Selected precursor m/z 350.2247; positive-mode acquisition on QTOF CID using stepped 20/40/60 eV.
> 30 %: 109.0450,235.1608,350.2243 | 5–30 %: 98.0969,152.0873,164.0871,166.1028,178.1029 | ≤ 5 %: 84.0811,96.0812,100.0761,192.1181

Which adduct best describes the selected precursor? [M+H]+
MolecularFormula: C19H28FN3O2
Which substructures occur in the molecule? amide; tertiary amine; benzene ring; morpholine; aryl fluoride
Q: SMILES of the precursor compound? CC(C(=O)N1CCOCC1)N1CCCN(Cc2ccccc2F)CC1
Compound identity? 2-{4-[(2-fluorophenyl)methyl]-1,4-diazepan-1-yl}-1-(morpholin-4-yl)propan-1-one
